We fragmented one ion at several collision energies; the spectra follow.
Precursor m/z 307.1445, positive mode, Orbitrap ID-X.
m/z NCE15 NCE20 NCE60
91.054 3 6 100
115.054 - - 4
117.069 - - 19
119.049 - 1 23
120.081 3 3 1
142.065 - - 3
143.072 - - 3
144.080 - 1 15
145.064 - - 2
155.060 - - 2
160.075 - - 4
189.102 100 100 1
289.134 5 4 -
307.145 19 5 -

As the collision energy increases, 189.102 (C11H13N2O+) gives way to 91.054 (C7H7+) as the dominant ion.
State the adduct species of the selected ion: [M+H]+
Peak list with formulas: 189.102 C11H13N2O+; 144.080 C10H10N+; 119.049 C8H7O+; 91.054 C7H7+
Anyone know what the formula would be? C19H18N2O2
Assigned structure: Cc1ccc(-c2cc(CNC(=O)Cc3ccccc3)no2)cc1
